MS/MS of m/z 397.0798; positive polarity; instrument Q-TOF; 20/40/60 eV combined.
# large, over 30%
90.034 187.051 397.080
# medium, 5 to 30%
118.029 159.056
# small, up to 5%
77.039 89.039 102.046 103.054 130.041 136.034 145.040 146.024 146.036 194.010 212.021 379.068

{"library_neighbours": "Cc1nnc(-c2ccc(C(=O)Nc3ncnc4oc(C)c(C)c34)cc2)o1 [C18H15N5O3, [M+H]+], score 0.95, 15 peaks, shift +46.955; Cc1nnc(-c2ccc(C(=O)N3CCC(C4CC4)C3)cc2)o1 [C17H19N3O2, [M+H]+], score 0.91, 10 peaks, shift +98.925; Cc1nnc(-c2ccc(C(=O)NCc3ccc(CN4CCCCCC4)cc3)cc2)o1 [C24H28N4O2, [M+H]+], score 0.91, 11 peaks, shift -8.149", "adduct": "[M+H]+", "formula": "C19H16N4O2S2", "neutral_losses": "H2O (water) to 379.068", "diagnostic_ions": "77.039 = phenyl", "smiles": "Cc1nnc(-c2ccc(C(=O)Nc3nc(-c4ccc(C)s4)c(C)s3)cc2)o1"}
